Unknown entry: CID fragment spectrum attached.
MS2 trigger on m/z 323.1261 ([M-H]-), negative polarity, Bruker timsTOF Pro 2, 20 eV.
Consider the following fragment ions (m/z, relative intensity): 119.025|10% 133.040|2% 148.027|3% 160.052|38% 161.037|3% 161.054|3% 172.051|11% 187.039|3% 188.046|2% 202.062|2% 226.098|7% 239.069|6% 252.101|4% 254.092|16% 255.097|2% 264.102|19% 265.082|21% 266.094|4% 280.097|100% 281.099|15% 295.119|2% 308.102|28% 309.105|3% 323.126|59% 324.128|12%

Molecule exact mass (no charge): 324.1335. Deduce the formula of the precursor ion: C16H15N6O2-. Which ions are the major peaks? 308.102 C15H12N6O2-, 265.082 C13H9N6O-, 172.051 C9H6N3O-, 160.052 C8H6N3O-, 119.025 C6H3N2O-. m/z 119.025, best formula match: C6H3N2O-. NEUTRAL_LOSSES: CH3 (a methyl radical) to 308.102. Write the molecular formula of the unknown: C16H16N6O2. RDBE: 12. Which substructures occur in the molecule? amide; methoxy; benzene ring; pyridine. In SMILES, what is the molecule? COc1ccc(NC(=O)c2ccc(C)nc2)cc1-n1nnnc1C. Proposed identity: N-[4-methoxy-3-(5-methyl-1H-1,2,3,4-tetrazol-1-yl)phenyl]-6-methylpyridine-3-carboxamide.
